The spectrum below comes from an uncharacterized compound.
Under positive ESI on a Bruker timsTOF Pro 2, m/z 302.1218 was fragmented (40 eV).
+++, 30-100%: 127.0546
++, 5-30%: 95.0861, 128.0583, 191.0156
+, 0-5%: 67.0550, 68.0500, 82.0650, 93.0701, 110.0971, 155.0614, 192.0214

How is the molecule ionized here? [M+H-H2O]+
What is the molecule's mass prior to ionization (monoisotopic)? 319.1242
Parent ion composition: C17H20NO2S+
What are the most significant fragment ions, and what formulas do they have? 191.0156 C10H7O2S+, 127.0546 C10H7+, 95.0861 C7H11+
Any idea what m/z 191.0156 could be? C10H7O2S+
Which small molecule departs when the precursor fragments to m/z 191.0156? C7H13N
Molecular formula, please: C17H21NO3S
Deduced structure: O=S(=O)(NCC1CCCC(O)C1)c1ccc2ccccc2c1
